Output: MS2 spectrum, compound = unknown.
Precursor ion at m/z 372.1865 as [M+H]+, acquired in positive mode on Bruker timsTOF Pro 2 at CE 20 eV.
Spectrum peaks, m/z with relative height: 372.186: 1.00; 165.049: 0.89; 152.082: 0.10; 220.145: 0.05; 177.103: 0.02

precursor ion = C19H26N5OS+
fragments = 220.145 C12H18N3O+; 165.049 C8H9N2S+; 152.082 C7H10N3O+
formula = C19H25N5OS
rdbe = 10
smiles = Cc1cn2c(CN(C)C(=O)c3cc(C)n(C(C)C4CC4)n3)c(C)nc2s1
